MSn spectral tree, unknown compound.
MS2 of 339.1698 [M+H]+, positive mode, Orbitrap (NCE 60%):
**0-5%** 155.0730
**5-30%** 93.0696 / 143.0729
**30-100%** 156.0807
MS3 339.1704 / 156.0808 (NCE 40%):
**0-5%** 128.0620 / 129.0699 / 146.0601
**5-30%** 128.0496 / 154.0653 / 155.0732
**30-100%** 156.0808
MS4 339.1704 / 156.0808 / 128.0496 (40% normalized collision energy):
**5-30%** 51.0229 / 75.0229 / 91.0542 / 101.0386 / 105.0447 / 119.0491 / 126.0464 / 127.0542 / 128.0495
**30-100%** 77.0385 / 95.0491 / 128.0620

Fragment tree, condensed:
C20H23N2O3+, minus C9H13NO3 gives C11H10N+, minus C2H4 gives C9H6N+
Question: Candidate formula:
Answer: C20H22N2O3
Question: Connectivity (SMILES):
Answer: O=C(O)C12CCC(C(=O)NCCc3cnc4ccccc4c3)(CC1)C2
